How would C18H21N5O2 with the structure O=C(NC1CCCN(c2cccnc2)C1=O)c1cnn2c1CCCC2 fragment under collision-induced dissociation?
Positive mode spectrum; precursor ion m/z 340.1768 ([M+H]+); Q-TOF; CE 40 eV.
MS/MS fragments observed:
No.	Peak m/z	Relative intensity
1	147.093	8
2	149.072	100
Ion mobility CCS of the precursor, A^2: 187.5
